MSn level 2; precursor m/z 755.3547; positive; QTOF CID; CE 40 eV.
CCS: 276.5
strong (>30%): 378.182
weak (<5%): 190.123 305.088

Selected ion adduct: [2M+H]+. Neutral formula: C22H23N3O3. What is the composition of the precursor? C44H47N6O6+. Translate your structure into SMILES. CCN(CC)C(=O)c1ccc(CNC(=O)c2ccc(-c3cnco3)cc2)cc1.
